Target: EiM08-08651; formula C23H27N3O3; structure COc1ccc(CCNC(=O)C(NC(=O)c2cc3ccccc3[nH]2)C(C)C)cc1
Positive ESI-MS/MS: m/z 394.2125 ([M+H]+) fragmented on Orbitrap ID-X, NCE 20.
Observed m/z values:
# Ion m/z, Int.
135.0805, 0.75
144.0449, 0.10
152.1071, 0.65
172.1123, 0.05
215.1180, 1.00
243.1129, 0.47
